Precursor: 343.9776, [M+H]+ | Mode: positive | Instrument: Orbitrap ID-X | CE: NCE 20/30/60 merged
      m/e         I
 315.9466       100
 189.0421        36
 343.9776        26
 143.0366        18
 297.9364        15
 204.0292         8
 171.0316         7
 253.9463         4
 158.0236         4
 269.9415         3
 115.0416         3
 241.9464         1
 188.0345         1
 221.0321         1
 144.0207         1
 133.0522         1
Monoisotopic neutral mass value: 342.9705. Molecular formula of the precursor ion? C12H11INO3+. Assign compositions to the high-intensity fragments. 315.9466 C10H7INO3+; 189.0421 C10H7NO3+; 143.0366 C9H5NO+. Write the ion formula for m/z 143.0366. C9H5NO+. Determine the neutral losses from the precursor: C2H4 (ethylene) to 315.9466. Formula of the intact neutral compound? C12H10INO3. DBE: 8. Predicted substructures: ester, benzene ring, pyridine. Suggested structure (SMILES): c12[nH]cc(C(=O)OCC)c(=O)c1cccc2I.
